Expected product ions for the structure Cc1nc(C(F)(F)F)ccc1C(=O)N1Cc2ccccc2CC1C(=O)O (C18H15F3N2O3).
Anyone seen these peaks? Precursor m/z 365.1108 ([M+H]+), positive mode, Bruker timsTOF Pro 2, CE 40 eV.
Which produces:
130.0653 (rel. 32) 132.0804 (rel. 21) 140.0306 (rel. 6) 142.0478 (rel. 9) 160.0374 (rel. 45) 168.0265 (rel. 12) 170.0423 (rel. 22) 176.0708 (rel. 22) 178.0866 (rel. 5) 188.0325 (rel. 96) 190.0477 (rel. 100) 206.0421 (rel. 8) 365.1108 (rel. 4).
